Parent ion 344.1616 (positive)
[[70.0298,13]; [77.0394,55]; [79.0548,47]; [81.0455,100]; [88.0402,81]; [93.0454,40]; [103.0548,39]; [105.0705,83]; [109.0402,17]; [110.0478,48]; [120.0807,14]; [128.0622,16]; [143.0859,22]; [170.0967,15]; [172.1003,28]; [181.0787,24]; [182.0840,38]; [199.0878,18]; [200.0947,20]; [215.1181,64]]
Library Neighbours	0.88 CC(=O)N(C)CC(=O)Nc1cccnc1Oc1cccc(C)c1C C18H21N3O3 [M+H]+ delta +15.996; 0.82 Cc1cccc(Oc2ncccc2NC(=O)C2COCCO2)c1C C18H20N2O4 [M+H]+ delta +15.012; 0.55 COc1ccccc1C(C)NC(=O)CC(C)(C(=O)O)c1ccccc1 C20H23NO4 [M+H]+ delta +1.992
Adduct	[M+H]+
Neutral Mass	343.1532
Formula	C18H21N3O4
Precursor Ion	C18H22N3O4+
Rdbe	10
Groups	amide; methoxy; carbamate; benzene ring; pyridine
Smiles	COC(=O)NCCC(=O)Nc1cccnc1Oc1cccc(C)c1C
Instrument	Bruker timsTOF Pro 2
Collision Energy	60 eV
Ccs	181.9
